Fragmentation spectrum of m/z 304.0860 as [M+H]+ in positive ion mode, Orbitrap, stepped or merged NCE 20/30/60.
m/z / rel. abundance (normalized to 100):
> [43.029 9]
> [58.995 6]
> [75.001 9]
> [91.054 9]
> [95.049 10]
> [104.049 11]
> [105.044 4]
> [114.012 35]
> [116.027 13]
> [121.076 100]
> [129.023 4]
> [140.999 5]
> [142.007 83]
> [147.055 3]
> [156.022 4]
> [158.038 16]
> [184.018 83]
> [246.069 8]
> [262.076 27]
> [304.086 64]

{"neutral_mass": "303.0790", "formula": "C13H13N5O2S", "rdbe": "10", "smiles": "C(C(=O)NN=Cc1ccccc1)c1nnc(NC(C)=O)s1"}
